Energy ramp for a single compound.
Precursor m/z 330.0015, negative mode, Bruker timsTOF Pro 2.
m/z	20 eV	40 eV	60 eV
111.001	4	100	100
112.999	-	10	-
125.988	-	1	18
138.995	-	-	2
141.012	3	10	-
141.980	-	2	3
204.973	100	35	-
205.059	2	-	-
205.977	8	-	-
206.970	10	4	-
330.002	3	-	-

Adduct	[M-H]-
Fragments	204.973 C7H6ClO3S-
Formula	C13H11ClFNO4S
Smiles	COc1ccc(S(=O)(=O)Nc2c(O)cccc2F)cc1Cl
